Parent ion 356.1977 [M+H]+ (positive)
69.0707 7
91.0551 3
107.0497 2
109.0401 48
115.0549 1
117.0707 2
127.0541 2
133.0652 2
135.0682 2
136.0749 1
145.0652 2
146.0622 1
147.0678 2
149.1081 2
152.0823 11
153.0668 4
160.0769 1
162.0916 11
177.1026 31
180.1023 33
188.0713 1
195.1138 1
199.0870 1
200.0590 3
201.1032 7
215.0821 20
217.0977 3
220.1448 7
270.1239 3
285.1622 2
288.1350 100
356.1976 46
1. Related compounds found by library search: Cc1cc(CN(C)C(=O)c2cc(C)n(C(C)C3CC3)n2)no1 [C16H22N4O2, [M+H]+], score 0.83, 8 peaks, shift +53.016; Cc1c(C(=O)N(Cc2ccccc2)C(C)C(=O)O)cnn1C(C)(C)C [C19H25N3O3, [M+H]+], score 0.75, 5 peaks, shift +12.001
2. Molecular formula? C20H25N3O3
3. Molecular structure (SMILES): Cc1cc(C(=O)N2CCOC(c3cccc(O)c3)C2)nn1C(C)C1CC1
4. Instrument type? Bruker timsTOF Pro 2
5. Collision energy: stepped 20/40/60 eV
6. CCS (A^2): 192.6
